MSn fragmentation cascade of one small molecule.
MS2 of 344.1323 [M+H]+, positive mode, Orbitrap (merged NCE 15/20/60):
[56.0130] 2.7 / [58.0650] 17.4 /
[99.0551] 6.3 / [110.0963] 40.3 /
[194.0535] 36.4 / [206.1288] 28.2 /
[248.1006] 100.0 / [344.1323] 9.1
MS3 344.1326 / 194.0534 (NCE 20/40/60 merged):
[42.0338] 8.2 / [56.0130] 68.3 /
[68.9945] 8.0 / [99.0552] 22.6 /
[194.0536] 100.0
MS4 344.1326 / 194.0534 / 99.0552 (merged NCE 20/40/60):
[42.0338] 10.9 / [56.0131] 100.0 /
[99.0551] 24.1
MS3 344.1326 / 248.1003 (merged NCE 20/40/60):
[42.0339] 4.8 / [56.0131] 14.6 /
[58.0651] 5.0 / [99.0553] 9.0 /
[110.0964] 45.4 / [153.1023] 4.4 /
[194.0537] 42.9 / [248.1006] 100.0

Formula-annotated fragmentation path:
C14H17F3N5O2+, minus C8H10N2O gives C6H7F3N3O+
C14H17F3N5O2+, minus C4H4N2O gives C10H13F3N3O+
Question: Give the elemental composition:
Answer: C14H16F3N5O2
Question: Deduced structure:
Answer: FC(F)(F)c1nnc(CN2CCCC(COc3ncccn3)C2)o1
